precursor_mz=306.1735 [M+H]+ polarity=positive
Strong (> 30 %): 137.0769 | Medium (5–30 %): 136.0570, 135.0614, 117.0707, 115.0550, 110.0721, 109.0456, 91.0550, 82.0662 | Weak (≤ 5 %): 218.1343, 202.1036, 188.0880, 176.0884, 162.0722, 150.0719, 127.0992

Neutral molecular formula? C15H20FN5O. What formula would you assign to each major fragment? 137.0769 C9H10F+, 135.0614 C9H8F+, 109.0456 C7H6F+. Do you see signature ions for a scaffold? 109.0456 = fluorobenzyl. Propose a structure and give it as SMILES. Cc1cc(F)ccc1C(C)n1cc(C(C)(C)NC(N)=O)nn1. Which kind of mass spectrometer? Bruker timsTOF Pro 2. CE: 40 eV. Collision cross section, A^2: 173.6.
